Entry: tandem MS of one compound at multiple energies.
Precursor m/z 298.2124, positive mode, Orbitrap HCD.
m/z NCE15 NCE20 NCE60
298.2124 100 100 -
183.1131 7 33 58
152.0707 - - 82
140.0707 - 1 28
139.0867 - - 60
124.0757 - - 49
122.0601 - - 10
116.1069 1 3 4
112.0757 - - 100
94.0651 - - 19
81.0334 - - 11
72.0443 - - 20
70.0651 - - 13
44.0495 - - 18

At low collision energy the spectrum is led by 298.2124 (C15H28N3O3+); at high energy, 112.0757 (C6H10NO+) takes over.
Q: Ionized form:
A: [M+H]+
Q: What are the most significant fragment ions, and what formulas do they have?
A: 183.1131 C9H15N2O2+; 152.0707 C8H10NO2+; 140.0707 C7H10NO2+; 139.0867 C7H11N2O+; 124.0757 C7H10NO+; 112.0757 C6H10NO+; 94.0651 C6H8N+; 81.0334 C5H5O+
Q: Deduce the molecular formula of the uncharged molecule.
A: C15H27N3O3
Q: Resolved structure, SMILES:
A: CN1CCC(C(=O)NCCN2CCOCC2(C)C)CC1=O
